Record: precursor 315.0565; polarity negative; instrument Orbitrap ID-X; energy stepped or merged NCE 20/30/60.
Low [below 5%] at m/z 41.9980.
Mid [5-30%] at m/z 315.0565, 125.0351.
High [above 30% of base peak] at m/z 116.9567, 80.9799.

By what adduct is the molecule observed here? [M-H]-. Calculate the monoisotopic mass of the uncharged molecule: 316.0648. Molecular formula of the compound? C13H17ClN2O3S. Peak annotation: 116.9567 C4H2ClS-, 80.9799 C4HS-. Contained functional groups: amide, methoxy, carbamate, piperidine, thiophene, aryl chloride. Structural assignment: COC(=O)N1CCC(CNC(=O)c2ccc(Cl)s2)CC1.
